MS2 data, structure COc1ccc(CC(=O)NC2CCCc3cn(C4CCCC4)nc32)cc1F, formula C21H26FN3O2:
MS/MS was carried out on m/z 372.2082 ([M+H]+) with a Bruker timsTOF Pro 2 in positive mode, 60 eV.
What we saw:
x: [77.039, 80.050, 81.045, 81.057, 94.066, 104.050, 121.077, 189.140]
ab: [0.04, 0.02, 0.02, 0.02, 0.18, 0.03, 1.00, 0.03]
Ion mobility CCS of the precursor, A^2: 192.0
